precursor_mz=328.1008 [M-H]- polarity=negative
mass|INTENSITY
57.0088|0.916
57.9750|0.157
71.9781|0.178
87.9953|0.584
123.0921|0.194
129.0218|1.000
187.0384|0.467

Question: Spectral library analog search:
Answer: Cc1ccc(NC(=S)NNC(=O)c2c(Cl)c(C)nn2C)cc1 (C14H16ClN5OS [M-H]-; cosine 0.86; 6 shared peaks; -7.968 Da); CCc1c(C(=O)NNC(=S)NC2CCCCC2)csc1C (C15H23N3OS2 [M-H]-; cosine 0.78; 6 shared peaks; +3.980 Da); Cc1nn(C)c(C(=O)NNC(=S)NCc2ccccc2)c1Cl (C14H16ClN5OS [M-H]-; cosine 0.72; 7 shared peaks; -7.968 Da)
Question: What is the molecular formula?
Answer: C13H20ClN5OS
Question: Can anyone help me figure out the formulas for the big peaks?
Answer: 187.0384 C6H8ClN4O-; 129.0218 C5H6ClN2-; 71.9781 CN2S-; 57.9750 CNS-; 57.0088 CHN2O-
Question: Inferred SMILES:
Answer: Cc1nn(C)c(C(=O)NNC(=S)NC2CCCCC2)c1Cl
Question: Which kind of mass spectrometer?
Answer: Orbitrap ID-X
Question: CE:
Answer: 60% (normalized)
